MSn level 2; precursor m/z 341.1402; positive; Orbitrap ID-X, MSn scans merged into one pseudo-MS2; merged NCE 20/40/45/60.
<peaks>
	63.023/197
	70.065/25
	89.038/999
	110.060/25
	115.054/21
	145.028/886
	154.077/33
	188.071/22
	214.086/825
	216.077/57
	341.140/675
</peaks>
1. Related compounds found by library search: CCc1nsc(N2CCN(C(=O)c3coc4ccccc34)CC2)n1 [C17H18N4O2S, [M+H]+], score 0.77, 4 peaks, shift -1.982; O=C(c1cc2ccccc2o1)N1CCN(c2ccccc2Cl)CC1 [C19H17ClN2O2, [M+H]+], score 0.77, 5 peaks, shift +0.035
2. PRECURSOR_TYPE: [M+H]+
3. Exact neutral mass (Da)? 340.1336
4. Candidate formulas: C18H17FN4O2 (-1.9 ppm), C9H19F2N8O2P (-2.2 ppm), C14H26Cl2N2O3 (+2.6 ppm), C11H22F5N2O2P (-2.9 ppm), C15H26F2O2S2 (-3.8 ppm); 31 CHNOPSFCl formulas within 5 ppm
5. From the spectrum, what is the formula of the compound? C18H17FN4O2
6. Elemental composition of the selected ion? C18H18FN4O2+
7. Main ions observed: 214.086 C13H12NO2+, 154.077 C7H9FN3+, 145.028 C9H5O2+, 89.038 C7H5+
8. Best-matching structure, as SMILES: Cc1ncnc(N2CCN(C(=O)c3cc4ccccc4o3)CC2)c1F
